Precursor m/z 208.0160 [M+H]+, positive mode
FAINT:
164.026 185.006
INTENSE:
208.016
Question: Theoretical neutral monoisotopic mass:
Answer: 207.0087
Question: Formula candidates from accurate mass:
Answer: C10H6ClNO2 (+0.1 ppm), C8H2FN3O3 (+3.4 ppm), C5H7Cl2N5 (+4.2 ppm), C5H9ClF3NS (-4.4 ppm), C6H7FNO4P (-4.6 ppm); 8 CHNOPSFCl formulas within 5 ppm
Question: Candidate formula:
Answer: C10H6ClNO2
Question: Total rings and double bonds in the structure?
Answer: 8
Question: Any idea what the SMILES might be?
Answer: O=C(O)c1ccc2ncccc2c1Cl
Question: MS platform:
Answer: Orbitrap ID-X
Question: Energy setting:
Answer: 20% (normalized)
